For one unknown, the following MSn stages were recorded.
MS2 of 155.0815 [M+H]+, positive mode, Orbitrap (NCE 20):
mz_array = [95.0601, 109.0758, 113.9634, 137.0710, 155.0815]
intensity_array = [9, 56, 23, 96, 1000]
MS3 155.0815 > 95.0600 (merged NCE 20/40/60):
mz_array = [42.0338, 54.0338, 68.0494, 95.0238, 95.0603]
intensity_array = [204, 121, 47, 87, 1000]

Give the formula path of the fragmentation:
C7H11N2O2+ -(C2H4O2)-> C5H7N2+
Question: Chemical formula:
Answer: C7H10N2O2
Question: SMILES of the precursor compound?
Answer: CC(C)c1cc(C(=O)O)n[nH]1
Question: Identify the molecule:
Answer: 5-isopropyl-1H-pyrazole-3-carboxylic acid
